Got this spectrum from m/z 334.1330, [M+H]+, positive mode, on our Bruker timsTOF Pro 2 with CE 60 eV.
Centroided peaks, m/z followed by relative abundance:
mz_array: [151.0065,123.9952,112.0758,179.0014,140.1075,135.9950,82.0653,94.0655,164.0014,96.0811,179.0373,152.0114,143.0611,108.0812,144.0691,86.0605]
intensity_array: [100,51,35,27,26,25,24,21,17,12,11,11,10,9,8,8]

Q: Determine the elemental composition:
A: C17H20ClN3O2
Q: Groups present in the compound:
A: amide, tertiary amine, nitrile, benzene ring, aryl chloride
Q: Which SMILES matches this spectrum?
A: N#Cc1ccc(NC(=O)CCN2CCOCC3(CC3)C2)cc1Cl
